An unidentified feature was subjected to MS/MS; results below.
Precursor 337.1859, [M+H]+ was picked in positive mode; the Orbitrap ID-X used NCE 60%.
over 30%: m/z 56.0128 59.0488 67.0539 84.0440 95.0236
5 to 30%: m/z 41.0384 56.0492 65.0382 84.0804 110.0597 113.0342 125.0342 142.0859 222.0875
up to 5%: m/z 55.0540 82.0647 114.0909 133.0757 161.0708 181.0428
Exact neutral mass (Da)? 336.1798. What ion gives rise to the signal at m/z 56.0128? C2H2NO+. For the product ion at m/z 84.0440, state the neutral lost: C12H19N3O3. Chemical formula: C16H24N4O4. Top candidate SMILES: CC1CN(C(=O)N2CCC(n3ccc(C(=O)O)n3)CC2)CC(C)O1.
